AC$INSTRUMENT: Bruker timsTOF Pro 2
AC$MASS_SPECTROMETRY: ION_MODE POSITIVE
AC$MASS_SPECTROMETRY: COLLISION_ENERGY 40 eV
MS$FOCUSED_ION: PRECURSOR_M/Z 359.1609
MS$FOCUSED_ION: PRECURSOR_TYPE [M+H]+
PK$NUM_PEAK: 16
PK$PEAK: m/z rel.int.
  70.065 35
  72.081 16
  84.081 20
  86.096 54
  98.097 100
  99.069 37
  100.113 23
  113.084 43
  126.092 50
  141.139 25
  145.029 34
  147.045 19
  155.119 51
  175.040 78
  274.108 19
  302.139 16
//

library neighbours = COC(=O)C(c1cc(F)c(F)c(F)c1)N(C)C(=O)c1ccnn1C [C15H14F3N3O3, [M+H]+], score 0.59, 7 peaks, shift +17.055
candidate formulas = C19H22N2O5 (+2.1 ppm), C19H31ClS2 (-5.4 ppm), C11H25Cl2FN8 (-7.5 ppm); 73 CHNOPSFCl formulas within 10 ppm
formula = C19H22N2O5
fragments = 175.040 C10H7O3+, 98.097 C6H12N+, 86.096 C5H12N+
rdbe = 10
groups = amide; lactam; benzene ring
smiles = CCCN1CCCN(C(=O)COc2ccc3ccc(=O)oc3c2)CC1=O
